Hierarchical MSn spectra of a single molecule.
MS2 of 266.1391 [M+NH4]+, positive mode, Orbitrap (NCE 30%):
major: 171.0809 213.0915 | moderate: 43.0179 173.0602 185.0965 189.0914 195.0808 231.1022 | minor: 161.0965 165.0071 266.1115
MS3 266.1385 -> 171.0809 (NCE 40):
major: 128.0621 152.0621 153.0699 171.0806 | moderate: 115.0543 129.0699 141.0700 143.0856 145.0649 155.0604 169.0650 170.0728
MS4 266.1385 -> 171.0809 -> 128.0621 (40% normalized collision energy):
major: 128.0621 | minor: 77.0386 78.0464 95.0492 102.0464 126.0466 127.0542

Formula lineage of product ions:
C14H20NO4+ -(C2H9NO3)-> C12H11O+ -(C2H3O)-> C10H8+
Formula	C14H16O4
Name	3-(4-Oxopentyl)-8-hydroxy-3,4-dihydro-1H-2-benzopyran-1-one
Smiles	CC(=O)CCCC1Cc2cccc(O)c2C(=O)O1
